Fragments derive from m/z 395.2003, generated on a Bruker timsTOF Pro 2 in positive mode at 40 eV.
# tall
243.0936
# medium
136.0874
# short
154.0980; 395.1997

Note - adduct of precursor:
[M+H]+
Which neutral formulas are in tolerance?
C14H29F3N2O7 (+0.9 ppm), C21H23FN6O (+3.3 ppm), C12H26F4N6O4 (-5.4 ppm), C16H23F5N6 (+6.6 ppm), C13H30F3N4O4P (-6.7 ppm); 87 CHNOPSFCl formulas within 10 ppm
MolecularFormula:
C21H23FN6O
Structure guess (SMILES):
Cc1nnc2n1CC(NC(=O)c1nn(-c3cccc(F)c3)c3c1CCCC3)CC2
